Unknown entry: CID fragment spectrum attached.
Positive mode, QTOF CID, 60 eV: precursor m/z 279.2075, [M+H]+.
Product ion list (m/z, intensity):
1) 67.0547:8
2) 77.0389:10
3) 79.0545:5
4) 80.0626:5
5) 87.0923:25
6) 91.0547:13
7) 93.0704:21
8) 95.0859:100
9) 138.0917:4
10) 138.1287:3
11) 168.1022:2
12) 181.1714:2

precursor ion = C16H27N2O2+
fragments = 95.0859 C7H11+; 93.0704 C7H9+; 91.0547 C7H7+; 87.0923 C4H11N2+; 77.0389 C6H5+
formula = C16H26N2O2
groups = amide; tertiary amine; piperazine
smiles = O=C(C1CCOC1)N1CCN(C2CC3CCC2C3)CC1
